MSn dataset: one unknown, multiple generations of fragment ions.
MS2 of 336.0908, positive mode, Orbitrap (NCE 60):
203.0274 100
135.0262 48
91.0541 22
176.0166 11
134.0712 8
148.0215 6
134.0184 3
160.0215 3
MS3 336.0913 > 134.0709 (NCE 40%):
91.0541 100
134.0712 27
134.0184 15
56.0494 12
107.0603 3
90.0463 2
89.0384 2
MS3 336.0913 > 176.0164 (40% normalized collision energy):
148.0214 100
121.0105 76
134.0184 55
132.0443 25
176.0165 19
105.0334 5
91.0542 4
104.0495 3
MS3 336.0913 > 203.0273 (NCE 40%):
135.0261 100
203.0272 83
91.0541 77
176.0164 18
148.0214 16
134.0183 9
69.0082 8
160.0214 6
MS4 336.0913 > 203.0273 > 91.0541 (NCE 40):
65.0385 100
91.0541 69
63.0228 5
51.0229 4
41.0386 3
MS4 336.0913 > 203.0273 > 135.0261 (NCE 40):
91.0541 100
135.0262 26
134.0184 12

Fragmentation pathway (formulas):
C17H14N5OS+ -(C10H6N2OS)-> C7H8N3+
C17H14N5OS+ -(C7H7N3)-> C10H7N2OS+
The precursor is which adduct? [M+H]+
Composition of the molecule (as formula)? C17H13N5OS
Can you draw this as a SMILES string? Cc1cn2nc(C(=O)Nc3nc(-c4ccccc4)cs3)ccc2n1
State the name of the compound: 2-methyl-N-(4-phenyl-1,3-thiazol-2-yl)imidazo[1,2-b]pyridazine-6-carboxamide
